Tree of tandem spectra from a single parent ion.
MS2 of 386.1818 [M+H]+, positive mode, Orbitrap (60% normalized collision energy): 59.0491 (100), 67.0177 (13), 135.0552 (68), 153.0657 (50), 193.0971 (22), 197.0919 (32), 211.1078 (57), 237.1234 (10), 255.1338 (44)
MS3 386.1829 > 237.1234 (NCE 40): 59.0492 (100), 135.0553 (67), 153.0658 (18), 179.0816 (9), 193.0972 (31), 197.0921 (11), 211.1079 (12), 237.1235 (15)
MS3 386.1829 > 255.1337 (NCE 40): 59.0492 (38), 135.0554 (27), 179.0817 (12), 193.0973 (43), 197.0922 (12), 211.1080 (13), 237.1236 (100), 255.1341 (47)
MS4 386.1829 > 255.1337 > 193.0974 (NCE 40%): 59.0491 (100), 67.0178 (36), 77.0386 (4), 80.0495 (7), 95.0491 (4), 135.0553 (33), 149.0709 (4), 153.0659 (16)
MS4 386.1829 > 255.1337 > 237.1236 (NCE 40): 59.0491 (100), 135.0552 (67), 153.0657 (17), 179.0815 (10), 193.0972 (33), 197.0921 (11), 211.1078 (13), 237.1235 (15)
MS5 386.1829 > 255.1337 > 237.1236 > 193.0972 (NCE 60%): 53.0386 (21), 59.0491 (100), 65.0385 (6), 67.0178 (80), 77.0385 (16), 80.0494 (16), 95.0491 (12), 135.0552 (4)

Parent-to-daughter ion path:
C19H24N5O4+ -(C7H7N3O)-> C12H17N2O3+
Formula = C19H23N5O4
Smiles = COCCn1nc(C(=O)N2CC(=O)Nc3cnccc32)c2c1C(C)OC(C)C2
